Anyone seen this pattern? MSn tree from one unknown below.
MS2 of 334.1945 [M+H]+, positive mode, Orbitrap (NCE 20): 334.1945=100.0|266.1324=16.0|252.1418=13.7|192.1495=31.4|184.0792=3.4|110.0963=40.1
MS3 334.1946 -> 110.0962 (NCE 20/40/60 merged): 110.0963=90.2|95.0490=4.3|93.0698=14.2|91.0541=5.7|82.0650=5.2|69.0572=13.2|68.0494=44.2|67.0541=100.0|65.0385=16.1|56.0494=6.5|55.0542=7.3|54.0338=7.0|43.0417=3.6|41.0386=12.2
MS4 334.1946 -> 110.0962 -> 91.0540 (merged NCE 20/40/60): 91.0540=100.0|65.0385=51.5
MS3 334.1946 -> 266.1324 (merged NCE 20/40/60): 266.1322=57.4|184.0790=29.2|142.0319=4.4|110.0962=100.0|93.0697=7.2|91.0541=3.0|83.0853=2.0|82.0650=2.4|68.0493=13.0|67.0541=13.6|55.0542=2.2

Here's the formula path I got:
C18H28N3OS+ -(C11H16N2OS)-> C7H12N+ -(H5N)-> C7H7+
C18H28N3OS+ -(C5H8)-> C13H20N3OS+
- Based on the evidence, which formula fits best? C18H27N3OS
- SMILES: Cc1cnn(C2CC3CCC(C2)N3C(=O)CSC2CCCC2)c1
